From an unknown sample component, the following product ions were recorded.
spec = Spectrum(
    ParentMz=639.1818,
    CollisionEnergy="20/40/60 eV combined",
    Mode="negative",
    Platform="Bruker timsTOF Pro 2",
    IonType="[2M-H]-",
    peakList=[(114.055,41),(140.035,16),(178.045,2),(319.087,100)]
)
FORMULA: C14H16N4O3S
SMILES: O=C(Nc1ccnn1Cc1cccs1)NC1CC(C(=O)O)C1
